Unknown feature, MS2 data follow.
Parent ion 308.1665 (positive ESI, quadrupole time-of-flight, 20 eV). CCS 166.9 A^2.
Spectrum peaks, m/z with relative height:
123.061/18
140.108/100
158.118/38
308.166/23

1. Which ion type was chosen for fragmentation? [M+H]+
2. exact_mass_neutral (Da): 307.1584
3. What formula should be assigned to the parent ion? C17H23FNO3+
4. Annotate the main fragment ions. 158.118 C8H16NO2+; 140.108 C8H14NO+; 123.061 C8H8F+
5. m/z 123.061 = C8H8F+
6. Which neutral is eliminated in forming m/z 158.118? C9H7FO
7. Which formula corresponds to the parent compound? C17H22FNO3
8. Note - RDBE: 7
9. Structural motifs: carboxylic acid; amide; benzene ring; piperidine; aryl fluoride
10. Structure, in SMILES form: CC(C(=O)N1CCCCC1CCC(=O)O)c1ccccc1F
11. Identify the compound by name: 3-{1-[2-(2-fluorophenyl)propanoyl]piperidin-2-yl}propanoic acid
